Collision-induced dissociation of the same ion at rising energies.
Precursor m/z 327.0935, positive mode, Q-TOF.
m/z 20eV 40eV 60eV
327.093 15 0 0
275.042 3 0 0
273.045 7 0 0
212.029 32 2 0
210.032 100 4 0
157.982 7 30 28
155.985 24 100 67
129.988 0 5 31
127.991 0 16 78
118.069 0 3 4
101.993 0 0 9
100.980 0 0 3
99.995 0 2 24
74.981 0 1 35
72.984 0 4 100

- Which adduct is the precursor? [M+H]+
- Determine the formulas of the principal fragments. 210.032 C10H9ClNO2+, 155.985 C6H3ClNO2+, 127.991 C5H3ClNO+, 99.995 C4H3ClN+
- What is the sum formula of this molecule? C15H19ClN2O2S
- What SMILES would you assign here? O=C(c1cnc(OCC2CC2)c(Cl)c1)N1CCCSCC1
